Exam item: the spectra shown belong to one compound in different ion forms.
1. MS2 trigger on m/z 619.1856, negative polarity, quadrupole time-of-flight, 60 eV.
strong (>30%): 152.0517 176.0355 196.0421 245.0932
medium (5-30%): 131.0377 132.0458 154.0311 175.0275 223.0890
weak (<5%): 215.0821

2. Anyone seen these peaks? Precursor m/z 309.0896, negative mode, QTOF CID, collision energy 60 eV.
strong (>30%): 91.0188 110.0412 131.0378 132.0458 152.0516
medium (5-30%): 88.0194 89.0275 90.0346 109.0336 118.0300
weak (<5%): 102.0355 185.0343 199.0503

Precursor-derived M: 310.0964 from 619.1856 as [2M-H]-; 310.0969 from 309.0896 as [M-H]-.
Q: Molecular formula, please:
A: C14H15FN2O5
Q: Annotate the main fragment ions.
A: from the [2M-H]- precursor, 245.0932 C13H13N2O3-; 196.0421 C9H7FNO3-; 176.0355 C9H6NO3-; 152.0517 C8H7FNO-; 132.0458 C8H6NO-
Q: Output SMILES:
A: CC(=O)Nc1cc(C(=O)N2CCOCC2C(=O)O)ccc1F
